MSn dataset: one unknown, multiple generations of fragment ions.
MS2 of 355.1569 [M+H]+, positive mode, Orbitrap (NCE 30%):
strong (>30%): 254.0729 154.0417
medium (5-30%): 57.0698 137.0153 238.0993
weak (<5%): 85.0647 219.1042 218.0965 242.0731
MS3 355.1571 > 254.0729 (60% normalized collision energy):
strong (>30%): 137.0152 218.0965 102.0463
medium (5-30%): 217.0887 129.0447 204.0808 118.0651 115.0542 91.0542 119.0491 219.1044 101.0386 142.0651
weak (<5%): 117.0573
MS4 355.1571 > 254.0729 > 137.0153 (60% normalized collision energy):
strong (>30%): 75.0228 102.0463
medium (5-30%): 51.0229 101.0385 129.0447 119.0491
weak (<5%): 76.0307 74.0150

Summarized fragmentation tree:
C21H24ClN2O+ -(C5H11NO)-> C16H13ClN+ -(C8H7N)-> C8H6Cl+
{"formula": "C21H23ClN2O", "smiles": "CC(C)CC(=O)NCC(c1ccccc1Cl)c1c[nH]c2ccccc12"}
